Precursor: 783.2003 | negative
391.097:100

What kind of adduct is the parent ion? [2M-H]-. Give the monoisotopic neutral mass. 392.1042. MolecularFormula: C18H20N2O6S. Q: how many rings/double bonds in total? 10. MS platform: Bruker timsTOF Pro 2. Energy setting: 20 eV. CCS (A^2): 266.2.
